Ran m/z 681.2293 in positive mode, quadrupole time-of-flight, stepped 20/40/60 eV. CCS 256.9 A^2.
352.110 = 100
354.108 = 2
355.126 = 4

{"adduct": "[2M+Na]+", "formula": "C17H19N3O2S", "precursor_ion": "C34H38N6NaO4S2+"}
